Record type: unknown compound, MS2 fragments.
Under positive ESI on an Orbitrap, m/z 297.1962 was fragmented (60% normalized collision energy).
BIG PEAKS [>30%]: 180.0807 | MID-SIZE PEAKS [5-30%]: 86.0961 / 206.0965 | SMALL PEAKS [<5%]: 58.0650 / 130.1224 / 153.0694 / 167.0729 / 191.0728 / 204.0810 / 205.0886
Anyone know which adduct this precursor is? [M+H]+. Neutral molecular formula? C19H24N2O. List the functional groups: alcohol; tertiary amine; benzene ring; indole. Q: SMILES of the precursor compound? CCN(CC)CC(O)Cn1c2ccccc2c2ccccc21.
